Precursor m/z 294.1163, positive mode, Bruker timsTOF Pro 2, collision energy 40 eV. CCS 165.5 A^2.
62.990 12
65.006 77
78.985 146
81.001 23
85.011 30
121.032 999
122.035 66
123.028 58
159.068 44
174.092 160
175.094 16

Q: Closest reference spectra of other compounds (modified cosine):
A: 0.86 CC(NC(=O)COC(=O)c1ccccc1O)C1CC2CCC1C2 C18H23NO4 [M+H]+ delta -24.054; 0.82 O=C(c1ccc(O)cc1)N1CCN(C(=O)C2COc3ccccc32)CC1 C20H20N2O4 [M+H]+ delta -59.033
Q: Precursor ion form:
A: [M+H]+
Q: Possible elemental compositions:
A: C15H19NO3S (+1.6 ppm), C8H19F3N3O3P (-8.8 ppm), C9H19ClF3N3O2 (-9.4 ppm), C12H21Cl2N3O (+9.7 ppm), C12H23NO3S2 (-9.9 ppm); 27 CHNOPSFCl formulas within 10 ppm
Q: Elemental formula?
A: C15H19NO3S
Q: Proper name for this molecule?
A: 2-ethyl-4-(3-methanesulfonylpropoxy)quinoline
Q: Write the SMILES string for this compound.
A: CCc1cc(OCCCS(C)(=O)=O)c2ccccc2n1
